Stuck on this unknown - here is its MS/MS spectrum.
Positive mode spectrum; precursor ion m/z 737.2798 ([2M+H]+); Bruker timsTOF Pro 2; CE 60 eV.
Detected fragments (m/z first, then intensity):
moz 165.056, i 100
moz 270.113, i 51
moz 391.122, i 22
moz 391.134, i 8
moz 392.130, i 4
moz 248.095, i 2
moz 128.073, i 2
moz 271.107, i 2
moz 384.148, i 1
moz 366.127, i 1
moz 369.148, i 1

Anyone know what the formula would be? C20H20N2O5. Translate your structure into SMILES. COc1cc(OC)cc(C(=O)Nc2ccc(CN3C(=O)CCC3=O)cc2)c1.
